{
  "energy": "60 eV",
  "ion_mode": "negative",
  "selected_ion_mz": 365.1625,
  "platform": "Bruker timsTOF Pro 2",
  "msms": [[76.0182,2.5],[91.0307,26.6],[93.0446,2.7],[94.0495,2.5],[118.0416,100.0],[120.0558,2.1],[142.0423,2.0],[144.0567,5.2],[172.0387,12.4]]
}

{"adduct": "[M-H]-", "neutral_mass": "366.1692", "candidate_formulas": "C20H22N4O3 (+1.6 ppm), C17H29ClF2N2S (-2.8 ppm), C11H27N8O2PS (-4.8 ppm), C25H22N2O (-9.4 ppm), C17H32Cl2N2S (+9.4 ppm); 65 CHNOPSFCl formulas within 10 ppm", "formula": "C20H22N4O3", "smiles": "O=C(NC(C)c1nnc2ccccn12)c1cccc(C(=O)OC(C)(C)C)c1"}
